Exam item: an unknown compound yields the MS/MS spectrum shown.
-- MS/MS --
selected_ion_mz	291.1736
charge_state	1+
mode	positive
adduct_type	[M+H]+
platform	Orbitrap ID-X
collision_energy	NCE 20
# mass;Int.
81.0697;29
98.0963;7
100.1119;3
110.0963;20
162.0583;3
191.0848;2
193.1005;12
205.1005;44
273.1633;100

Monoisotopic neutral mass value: 290.1664. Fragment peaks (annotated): 273.1633 C13H25N2O2S+; 205.1005 C8H17N2O2S+; 193.1005 C7H17N2O2S+; 110.0963 C7H12N+; 100.1119 C6H14N+; 98.0963 C6H12N+; 81.0697 C6H9+. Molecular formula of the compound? C13H26N2O3S. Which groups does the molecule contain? alcohol; sulfonamide; piperidine. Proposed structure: CC1CCN(S(=O)(=O)N(C)CC2(O)CCCC2)CC1.
